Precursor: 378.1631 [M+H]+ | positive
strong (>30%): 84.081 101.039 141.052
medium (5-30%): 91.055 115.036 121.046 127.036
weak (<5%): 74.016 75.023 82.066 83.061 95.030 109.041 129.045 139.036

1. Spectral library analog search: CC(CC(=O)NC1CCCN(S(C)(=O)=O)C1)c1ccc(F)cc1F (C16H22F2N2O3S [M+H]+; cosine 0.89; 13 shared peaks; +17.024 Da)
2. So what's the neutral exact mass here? 377.1551
3. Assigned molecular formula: C19H21F2N3O3
4. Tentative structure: Cc1c(C(=O)O)cnn1C1CCN(C(=O)CCc2cccc(F)c2F)CC1
5. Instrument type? Bruker timsTOF Pro 2
6. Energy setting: 60 eV
7. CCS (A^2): 179.2
